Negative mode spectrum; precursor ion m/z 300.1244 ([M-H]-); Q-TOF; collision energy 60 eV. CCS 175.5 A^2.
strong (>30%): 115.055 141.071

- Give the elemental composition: C17H19NO4
- Tentative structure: O=C(O)C1COCCN1C(=O)C1CC12CCc1ccccc12
- Proposed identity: 4-({2',3'-dihydrospiro[cyclopropane-1,1'-inden]-3-yl}carbonyl)morpholine-3-carboxylic acid
